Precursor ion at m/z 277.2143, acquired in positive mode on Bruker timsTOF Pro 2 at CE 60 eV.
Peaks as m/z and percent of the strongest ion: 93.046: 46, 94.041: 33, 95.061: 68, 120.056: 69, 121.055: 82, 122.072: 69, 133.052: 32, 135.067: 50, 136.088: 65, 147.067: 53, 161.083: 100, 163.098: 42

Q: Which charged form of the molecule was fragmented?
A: [M+H]+
Q: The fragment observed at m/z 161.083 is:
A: C8H9N4+
Q: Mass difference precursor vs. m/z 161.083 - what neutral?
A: C6H16N2
Q: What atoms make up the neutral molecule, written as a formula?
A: C14H24N6
Q: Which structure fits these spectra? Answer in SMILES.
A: CN1CCN(c2nccnc2N2CCN(C)CC2)CC1
